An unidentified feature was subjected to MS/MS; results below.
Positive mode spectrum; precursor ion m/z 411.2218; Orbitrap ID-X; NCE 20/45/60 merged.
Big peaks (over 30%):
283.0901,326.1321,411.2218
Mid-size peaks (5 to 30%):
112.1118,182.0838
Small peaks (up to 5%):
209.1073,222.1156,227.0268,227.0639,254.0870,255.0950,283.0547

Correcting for [M+H]+, the parent compound comes out at 411.2218 - 1.0073 = 410.2145 Da.
44 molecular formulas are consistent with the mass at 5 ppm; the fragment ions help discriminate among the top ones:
C23H30N4OS +1.2 ppm, 98%
C15H26N10O4 +1.6 ppm, 94%
C13H28F2N10OS +2.2 ppm, 95%
C21H32FN2O3P +2.6 ppm, 94%
Looks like C23H30N4OS is the answer: fragments fit, +1.2 ppm, RDBE 11.
Sub-formulas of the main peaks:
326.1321 C18H20N3OS+, loss of piperidine (C5H11N)
283.0901 C16H15N2OS+, loss of C7H16N2
209.1073 C14H13N2+, loss of C9H18N2OS
182.0838 C12H10N2+, loss of C11H21N2OS
112.1118 C7H14N+, loss of C16H17N3OS
Each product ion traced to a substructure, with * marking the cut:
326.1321 *CCNC(=O)c1ccc(-c2ccc(N3CCSCC3)nc2)cc1
283.0901 *C(=O)c1ccc(-c2ccc(N3CCSCC3)nc2)cc1
112.1118 *CCN1CCCCC1
Answer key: N-[2-(PIPERIDIN-1-YL)ETHYL]-4-[6-(THIOMORPHOLIN-4-YL)PYRIDIN-3-YL]BENZAMIDE (C23H30N4OS); SMILES O=C(NCCN1CCCCC1)c1ccc(-c2ccc(N3CCSCC3)nc2)cc1
Closely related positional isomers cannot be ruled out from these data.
